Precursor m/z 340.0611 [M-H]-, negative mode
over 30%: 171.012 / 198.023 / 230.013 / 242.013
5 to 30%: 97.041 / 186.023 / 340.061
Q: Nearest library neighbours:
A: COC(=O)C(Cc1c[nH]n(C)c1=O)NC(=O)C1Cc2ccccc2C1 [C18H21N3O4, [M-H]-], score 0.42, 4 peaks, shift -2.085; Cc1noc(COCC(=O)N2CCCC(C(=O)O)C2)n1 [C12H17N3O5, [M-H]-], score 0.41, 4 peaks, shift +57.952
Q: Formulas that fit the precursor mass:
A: C10H17Cl2F4N3O (-0.3 ppm), C13H15N3O6S (+0.6 ppm), C13H16Cl2F3N3 (+3.0 ppm), C15H16ClNO6 (+5.2 ppm), C13H18ClF2NO3S (+5.8 ppm); 96 CHNOPSFCl formulas within 10 ppm
Q: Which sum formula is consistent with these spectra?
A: C13H15N3O6S
Q: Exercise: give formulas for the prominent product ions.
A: 242.013 C9H8NO5S-, 198.023 C8H8NO3S-, 171.012 C7H7O3S-
Q: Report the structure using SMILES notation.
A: COc1cc(S(=O)(=O)NCCc2nc(C)no2)ccc1C(=O)O
Q: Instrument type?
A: Bruker timsTOF Pro 2
Q: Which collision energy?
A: 20 eV
Q: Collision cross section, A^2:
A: 176.8
